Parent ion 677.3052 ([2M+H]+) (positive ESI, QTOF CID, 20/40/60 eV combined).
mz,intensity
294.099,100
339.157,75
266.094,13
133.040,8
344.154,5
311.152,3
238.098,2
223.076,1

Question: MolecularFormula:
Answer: C17H18N6O2
Question: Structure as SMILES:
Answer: CCNC(=O)c1ccc(C)c(NC(=O)c2cnc3c(c2)nnn3C)c1
